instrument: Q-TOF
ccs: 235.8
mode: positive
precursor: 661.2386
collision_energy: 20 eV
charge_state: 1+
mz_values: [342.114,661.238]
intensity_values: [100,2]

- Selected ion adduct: [2M+Na]+
- Determine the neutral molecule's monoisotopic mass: 319.1242
- Suggest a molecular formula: C17H21NO3S
- Parent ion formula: C34H42N2NaO6S2+
- What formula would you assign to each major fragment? 342.114 C17H21NNaO3S+
